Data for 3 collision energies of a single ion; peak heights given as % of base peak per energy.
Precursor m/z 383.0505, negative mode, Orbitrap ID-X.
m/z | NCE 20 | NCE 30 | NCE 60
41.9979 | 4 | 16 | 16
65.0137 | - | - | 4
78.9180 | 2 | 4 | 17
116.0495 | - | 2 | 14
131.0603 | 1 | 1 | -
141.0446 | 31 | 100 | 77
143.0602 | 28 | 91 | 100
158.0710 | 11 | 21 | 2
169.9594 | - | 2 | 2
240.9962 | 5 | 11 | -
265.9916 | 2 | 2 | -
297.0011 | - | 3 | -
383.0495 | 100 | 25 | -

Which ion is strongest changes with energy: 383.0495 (C18H16BrN4O-) at the low end, 143.0602 (C9H7N2-) at the high end.
How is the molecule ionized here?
[M-H]-
Label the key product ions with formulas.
240.9962 C9H10BrN2O-, 158.0710 C9H8N3-, 143.0602 C9H7N2-, 141.0446 C9H5N2-, 116.0495 C8H6N-, 78.9180 Br-, 41.9979 CNO-
Neutral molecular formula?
C18H17BrN4O
Please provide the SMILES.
CC(Nc1ccc(Br)cc1)C(=O)NN=Cc1c[nH]c2ccccc12
